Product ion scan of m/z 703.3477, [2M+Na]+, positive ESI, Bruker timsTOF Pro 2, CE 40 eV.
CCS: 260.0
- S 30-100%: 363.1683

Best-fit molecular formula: C20H24N2O3
Unsaturation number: 10
